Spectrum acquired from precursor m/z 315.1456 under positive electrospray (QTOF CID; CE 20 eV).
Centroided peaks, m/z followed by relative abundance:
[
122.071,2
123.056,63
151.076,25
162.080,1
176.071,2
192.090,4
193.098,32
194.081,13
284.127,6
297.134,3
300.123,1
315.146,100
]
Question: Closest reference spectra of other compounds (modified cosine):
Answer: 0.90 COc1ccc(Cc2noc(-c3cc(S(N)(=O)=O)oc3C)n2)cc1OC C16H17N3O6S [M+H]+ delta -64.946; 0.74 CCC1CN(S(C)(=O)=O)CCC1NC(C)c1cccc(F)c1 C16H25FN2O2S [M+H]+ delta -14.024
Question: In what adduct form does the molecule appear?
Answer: [M+H]+
Question: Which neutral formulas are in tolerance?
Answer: C8H20ClFN8O2 (+0.5 ppm), C16H18N4O3 (+1.4 ppm), C11H27ClN4S2 (+5.6 ppm), C16H18F4N2 (-7.3 ppm), C11H24F2N4S2 (-8.7 ppm); 41 CHNOPSFCl formulas within 10 ppm
Question: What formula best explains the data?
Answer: C16H18N4O3
Question: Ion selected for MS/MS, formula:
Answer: C16H19N4O3+
Question: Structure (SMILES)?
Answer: CCc1cc(-c2nc(Cc3ccc(OC)c(OC)c3)no2)n[nH]1
